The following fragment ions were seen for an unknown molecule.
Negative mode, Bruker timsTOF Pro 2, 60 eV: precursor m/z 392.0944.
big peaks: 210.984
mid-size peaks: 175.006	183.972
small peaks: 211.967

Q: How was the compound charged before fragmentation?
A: [M-H]-
Q: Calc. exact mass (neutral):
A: 393.1011
Q: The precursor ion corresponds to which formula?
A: C19H20Cl2N3O2-
Q: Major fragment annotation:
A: 210.984 C9H5Cl2N2-, 175.006 C9H4ClN2-
Q: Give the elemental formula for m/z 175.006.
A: C9H4ClN2-
Q: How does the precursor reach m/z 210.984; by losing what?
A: C10H15NO2
Q: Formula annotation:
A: C19H21Cl2N3O2
Q: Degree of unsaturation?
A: 10
Q: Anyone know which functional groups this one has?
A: amide, benzene ring, pyridine, piperidine, aryl chloride
Q: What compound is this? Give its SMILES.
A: CCCC(=O)N1CCC(C(=O)Nc2ccc3c(Cl)cc(Cl)cc3n2)CC1
Q: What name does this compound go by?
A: 1-butanoyl-N-(5,7-dichloroquinolin-2-yl)piperidine-4-carboxamide
